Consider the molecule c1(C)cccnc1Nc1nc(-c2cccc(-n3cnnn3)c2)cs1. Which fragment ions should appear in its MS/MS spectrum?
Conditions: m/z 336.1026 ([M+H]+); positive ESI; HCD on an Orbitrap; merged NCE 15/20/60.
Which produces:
strong (>30%): 308.096 149.029
medium (5-30%): 190.043 [C9H8N3S+] 163.033 148.022 110.060 136.022 146.071
weak (<5%): 119.060 121.011 131.060 157.064
